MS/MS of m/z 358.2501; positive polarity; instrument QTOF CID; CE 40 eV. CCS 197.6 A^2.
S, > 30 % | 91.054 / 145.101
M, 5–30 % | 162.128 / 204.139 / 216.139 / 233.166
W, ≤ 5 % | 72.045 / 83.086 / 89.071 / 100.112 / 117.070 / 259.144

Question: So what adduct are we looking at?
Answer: [M+H]+
Question: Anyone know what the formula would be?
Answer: C21H31N3O2
Question: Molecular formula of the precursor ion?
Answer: C21H32N3O2+
Question: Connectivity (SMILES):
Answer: O=C(CCNC(=O)NC1CCCCC1)NCC1(c2ccccc2)CCC1
Question: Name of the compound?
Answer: 3-[(cyclohexylcarbamoyl)amino]-N-[(1-phenylcyclobutyl)methyl]propanamide
